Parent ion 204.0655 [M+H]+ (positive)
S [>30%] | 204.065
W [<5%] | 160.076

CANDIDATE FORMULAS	C11H9NO3 (-0.1 ppm), C9H11F2NS (+1.0 ppm), C6H12F3NOS (-4.7 ppm); 5 CHNOPSFCl formulas within 5 ppm
FORMULA	C11H9NO3
GROUPS	carboxylic acid; benzene ring
SMILES	Cc1nc(-c2ccccc2)oc1C(=O)O
NAME	4-methyl-2-phenyl-1,3-oxazole-5-carboxylic Acid
INSTRUMENT	Orbitrap ID-X
COLLISION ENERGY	20% (normalized)
